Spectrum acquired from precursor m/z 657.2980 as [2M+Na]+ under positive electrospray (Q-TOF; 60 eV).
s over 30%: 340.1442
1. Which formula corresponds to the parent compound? C17H20FN3O2
